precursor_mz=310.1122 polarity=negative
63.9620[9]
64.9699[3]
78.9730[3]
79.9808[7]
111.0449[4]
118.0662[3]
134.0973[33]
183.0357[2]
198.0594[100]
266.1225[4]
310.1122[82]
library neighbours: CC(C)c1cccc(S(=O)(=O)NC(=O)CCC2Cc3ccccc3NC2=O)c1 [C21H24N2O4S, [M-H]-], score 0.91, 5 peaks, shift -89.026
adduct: [M-H]-
neutral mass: 311.1191
candidate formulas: C15H21NO4S (+1.1 ppm), C14H19FN3O2P (-1.3 ppm), C8H18F5N5S (-2.7 ppm), C16H17N5S (-3.2 ppm); 18 CHNOPSFCl formulas within 5 ppm
formula: C15H21NO4S
smiles: C1CC(NS(=O)(=O)c2ccc(C(C)C)cc2)CC1C(=O)O
instrument: Orbitrap ID-X
collision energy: merged NCE 20/45/60
